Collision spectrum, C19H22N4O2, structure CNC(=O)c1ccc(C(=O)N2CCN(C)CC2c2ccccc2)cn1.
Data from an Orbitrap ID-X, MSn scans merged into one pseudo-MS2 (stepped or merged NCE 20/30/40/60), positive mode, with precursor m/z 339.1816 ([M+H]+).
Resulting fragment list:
78.0338 Th, 16; 80.0494 Th, 24; 108.0444 Th, 14; 119.0729 Th, 15;
124.0393 Th, 14; 134.0963 Th, 40; 135.0553 Th, 8; 151.0865 Th, 27;
163.0502 Th, 49; 177.1023 Th, 14; 206.0925 Th, 100; 220.1446 Th, 13
